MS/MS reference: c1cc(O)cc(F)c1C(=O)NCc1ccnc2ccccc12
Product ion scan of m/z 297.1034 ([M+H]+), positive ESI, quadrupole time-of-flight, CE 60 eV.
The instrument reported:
peak_list = [(139.019, 1.00), (130.066, 0.65), (83.029, 0.55), (111.024, 0.25), (157.076, 0.09), (143.073, 0.08), (115.054, 0.06), (156.069, 0.04), (103.055, 0.03), (158.083, 0.03), (117.057, 0.03), (142.066, 0.02), (129.058, 0.02)]
CCS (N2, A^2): 170.1
